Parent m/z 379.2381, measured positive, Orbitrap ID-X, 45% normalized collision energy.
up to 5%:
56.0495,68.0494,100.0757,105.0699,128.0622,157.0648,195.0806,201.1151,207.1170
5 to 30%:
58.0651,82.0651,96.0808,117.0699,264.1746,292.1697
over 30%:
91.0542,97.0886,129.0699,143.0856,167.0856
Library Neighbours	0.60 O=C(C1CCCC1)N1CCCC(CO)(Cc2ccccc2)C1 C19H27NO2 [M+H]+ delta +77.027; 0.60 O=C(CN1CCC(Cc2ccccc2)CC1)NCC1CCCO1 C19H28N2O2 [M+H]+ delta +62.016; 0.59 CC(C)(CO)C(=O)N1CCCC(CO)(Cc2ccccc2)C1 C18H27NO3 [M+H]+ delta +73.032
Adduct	[M+H]+
Formula	C24H30N2O2
Precursor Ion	C24H31N2O2+
Neutral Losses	C4H9NO (morpholine) to 292.1697
Smiles	CCN1CC(CCN2CCOCC2)C(c2ccccc2)(c2ccccc2)C1=O
Name	doxapram
